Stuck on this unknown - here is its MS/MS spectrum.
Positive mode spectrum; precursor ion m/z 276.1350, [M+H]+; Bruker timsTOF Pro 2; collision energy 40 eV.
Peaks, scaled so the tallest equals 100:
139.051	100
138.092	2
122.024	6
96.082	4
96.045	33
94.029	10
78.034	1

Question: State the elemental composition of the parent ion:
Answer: C14H18N3O3+
Question: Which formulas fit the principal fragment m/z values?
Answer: 139.051 C6H7N2O2+, 122.024 C6H4NO2+, 96.082 C6H10N+, 96.045 C5H6NO+, 94.029 C5H4NO+
Question: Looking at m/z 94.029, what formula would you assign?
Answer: C5H4NO+
Question: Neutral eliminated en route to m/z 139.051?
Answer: C8H11NO
Question: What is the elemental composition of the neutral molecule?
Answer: C14H17N3O3
Question: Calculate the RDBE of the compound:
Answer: 8
Question: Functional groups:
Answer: amide; phenol; pyridine
Question: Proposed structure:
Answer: Cc1noc(C)c1C(C)(C)NC(=O)c1cncc(O)c1
